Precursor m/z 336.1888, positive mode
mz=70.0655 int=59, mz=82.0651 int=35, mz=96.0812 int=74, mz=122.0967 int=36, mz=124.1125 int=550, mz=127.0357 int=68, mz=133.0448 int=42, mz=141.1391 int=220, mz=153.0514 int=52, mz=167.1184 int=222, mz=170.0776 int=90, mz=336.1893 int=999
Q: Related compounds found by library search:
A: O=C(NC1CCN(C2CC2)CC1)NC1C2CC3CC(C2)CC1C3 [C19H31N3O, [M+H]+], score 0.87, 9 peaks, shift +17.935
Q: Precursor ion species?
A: [M+H]+
Q: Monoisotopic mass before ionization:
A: 335.1809
Q: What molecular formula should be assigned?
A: C18H23F2N3O
Q: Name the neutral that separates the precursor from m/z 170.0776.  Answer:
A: C9H14N2O
Q: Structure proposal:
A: O=C(NC1CCN(C2CC2)CC1)NC1CC1c1c(F)cccc1F
Q: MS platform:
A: Bruker timsTOF Pro 2
Q: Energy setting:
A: 20/40/60 eV combined
Q: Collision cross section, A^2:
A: 178.4
